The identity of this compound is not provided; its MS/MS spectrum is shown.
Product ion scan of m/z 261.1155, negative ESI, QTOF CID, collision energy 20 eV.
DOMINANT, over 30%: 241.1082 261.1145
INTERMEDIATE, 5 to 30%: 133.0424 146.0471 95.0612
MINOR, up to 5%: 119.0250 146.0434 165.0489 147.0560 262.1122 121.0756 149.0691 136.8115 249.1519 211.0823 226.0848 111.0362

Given [M-H]-, one obtains M = 261.1155 + 1.0073 = 262.1228 Da.
Of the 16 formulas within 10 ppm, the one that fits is C13H15FN4O (-0.8 ppm, RDBE 8).
Product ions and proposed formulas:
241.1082 C13H13N4O-, loss of hydrogen fluoride (FH)
146.0471 C8H6N2O-, loss of C5H8FN2
119.0250 C6H3N2O-, loss of C7H11FN2
95.0612 C5H7N2-, loss of C8H7FN2O
Substructures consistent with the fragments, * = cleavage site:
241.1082 *c1cnccc1NC(=O)C(C)n1nc(C)cc1C
146.0471 *c1cnccc1NC(=O)C(*)C
119.0250 *C(=O)Nc1ccncc1*
95.0612 *n1nc(C)cc1C
The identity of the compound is Cc1cc(C)n(C(C)C(=O)Nc2ccncc2F)n1, formula C13H15FN4O.
